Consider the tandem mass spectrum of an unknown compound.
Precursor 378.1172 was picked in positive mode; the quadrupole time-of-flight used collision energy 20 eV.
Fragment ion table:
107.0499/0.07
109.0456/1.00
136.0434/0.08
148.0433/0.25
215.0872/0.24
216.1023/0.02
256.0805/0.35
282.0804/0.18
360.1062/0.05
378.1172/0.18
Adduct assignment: [M+H]+
Neutral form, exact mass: 377.1097
Precursor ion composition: C19H21FNO4S+
Main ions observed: 282.0804 C13H16NO4S+, 256.0805 C12H15FNO2S+, 148.0433 C5H10NO2S+, 136.0434 C4H10NO2S+, 109.0456 C7H6F+
m/z 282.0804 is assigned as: C13H16NO4S+
Interpret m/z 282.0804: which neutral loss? C6H5F
Are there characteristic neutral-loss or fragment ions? 109.0456 = fluorobenzyl
Formula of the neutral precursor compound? C19H20FNO4S
Degree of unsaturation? 10
Which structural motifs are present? amide; sulfone; benzene ring; aryl fluoride
Identified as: N-(1,1-dioxo-1lambda6-thiolan-3-yl)-N-[(2-fluorophenyl)methyl]-2-phenoxyacetamide
Proposed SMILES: O=C(COc1ccccc1)N(Cc1ccccc1F)C1CCS(=O)(=O)C1
